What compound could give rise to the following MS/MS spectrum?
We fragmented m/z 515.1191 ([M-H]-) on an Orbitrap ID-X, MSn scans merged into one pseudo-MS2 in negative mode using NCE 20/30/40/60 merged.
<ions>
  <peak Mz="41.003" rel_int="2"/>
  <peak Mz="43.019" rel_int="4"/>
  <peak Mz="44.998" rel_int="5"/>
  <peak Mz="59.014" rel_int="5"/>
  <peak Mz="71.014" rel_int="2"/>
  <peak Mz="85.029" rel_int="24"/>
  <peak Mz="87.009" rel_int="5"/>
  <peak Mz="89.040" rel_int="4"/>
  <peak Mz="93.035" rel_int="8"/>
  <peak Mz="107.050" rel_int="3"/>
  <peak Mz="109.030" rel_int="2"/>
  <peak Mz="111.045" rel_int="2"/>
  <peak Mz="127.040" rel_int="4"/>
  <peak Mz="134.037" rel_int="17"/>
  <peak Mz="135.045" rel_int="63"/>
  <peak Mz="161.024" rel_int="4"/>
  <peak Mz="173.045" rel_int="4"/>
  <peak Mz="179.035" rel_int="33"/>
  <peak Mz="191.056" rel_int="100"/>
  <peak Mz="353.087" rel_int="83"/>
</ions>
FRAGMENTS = 353.087 C16H17O9-; 191.056 C7H11O6-; 179.035 C9H7O4-; 135.045 C8H7O2-; 85.029 C4H5O2-
NEUTRAL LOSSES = C9H6O3 (a caffeoyl unit) to 353.087
FORMULA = C25H24O12
RDBE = 14
SMILES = O=C(C=Cc1ccc(O)c(O)c1)OC1CC(O)(C(=O)O)CC(OC(=O)C=Cc2ccc(O)c(O)c2)C1O
NAME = Dicaffeoylquinic acid
